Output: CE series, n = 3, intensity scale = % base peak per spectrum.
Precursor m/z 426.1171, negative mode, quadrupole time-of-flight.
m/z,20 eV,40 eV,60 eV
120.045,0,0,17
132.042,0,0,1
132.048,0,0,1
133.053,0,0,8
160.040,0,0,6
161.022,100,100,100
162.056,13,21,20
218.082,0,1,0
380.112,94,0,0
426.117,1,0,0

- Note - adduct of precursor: [M+HCOO]-
- What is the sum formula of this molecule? C19H18F3NO4
- Structure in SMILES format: O=C1CCc2ccc(OCC(O)COc3ccccc3C(F)(F)F)cc2N1
- Which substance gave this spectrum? 7-{2-hydroxy-3-[2-(trifluoromethyl)phenoxy]propoxy}-1,2,3,4-tetrahydroquinolin-2-one
